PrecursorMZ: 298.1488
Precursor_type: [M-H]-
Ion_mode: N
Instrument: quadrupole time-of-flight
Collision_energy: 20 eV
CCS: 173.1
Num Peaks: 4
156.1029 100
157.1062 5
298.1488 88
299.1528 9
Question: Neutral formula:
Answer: C15H25NO3S
Question: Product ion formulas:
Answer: 156.1029 C8H14NO2-
Question: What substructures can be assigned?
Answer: carboxylic acid; amide; thioether; piperidine
Question: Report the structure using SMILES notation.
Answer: O=C(O)CCC1CCCCN1C(=O)CC1CCSCC1
